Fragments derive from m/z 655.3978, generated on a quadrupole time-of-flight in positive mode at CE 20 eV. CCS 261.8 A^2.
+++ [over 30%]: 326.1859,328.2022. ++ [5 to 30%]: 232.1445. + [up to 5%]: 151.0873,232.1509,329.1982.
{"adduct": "[2M+H]+", "formula": "C19H25N3O2", "name": "4-[2-(5-ethylfuran-2-yl)piperidine-1-carbonyl]-4,5,6,7-tetrahydro-1H-indazole", "smiles": "CCc1ccc(C2CCCCN2C(=O)C2CCCc3[nH]ncc32)o1"}
